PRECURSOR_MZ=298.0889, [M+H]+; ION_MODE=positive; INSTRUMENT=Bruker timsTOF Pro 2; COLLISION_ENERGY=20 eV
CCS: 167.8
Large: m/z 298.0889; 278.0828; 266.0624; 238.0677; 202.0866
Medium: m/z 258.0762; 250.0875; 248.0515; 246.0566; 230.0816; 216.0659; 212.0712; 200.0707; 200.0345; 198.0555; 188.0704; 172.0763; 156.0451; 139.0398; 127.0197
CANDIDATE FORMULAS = C14H13F2NO4 (+1.2 ppm), C10H15N7S2 (-4.8 ppm), C10H20NO5PS (+5.5 ppm), C15H14F3NS (+5.8 ppm), C8H15F4NO6 (-6.5 ppm); 41 CHNOPSFCl formulas within 10 ppm
FORMULA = C14H13F2NO4
FRAGMENTS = 278.0828 C14H13FNO4+, 266.0624 C13H10F2NO3+, 238.0677 C12H10F2NO2+, 216.0659 C12H10NO3+, 202.0866 C12H12NO2+
NAME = N-[3-(difluoromethoxy)phenyl]-5-(methoxymethyl)furan-2-carboxamide
SMILES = FC(F)Oc1cccc(NC(=O)c2ccc(COC)o2)c1
